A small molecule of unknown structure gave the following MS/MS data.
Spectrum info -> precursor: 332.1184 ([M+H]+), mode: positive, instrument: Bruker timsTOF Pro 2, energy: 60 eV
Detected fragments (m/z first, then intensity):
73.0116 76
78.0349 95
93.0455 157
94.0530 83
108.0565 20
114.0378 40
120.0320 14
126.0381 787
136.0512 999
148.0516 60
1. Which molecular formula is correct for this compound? C15H17N5O2S
2. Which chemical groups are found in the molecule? amide, pyridine, thiazole
3. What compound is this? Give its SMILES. c1(=O)n(CCC(=O)NCCc2nc(C)cs2)nc2ccccn12
